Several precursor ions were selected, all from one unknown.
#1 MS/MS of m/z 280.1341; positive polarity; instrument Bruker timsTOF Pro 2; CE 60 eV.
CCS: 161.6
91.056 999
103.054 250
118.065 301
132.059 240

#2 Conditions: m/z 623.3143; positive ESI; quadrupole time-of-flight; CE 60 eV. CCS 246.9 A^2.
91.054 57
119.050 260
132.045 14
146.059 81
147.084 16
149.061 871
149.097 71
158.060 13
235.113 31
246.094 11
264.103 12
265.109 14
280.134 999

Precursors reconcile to 311.1530 from 280.1341 as [M+H-CH3OH]+; 311.1535 from 623.3143 as [2M+H]+.
{"formula": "C19H21NO3", "fragments": "from the [2M+H]+ precursor, 280.134 C18H18NO2+; 149.097 C10H13O+; 149.061 C9H9O2+; 119.050 C8H7O+; 91.054 C7H7+", "smiles": "COCc1ccccc1C(=O)N1CCc2cccc(OC)c2C1"}
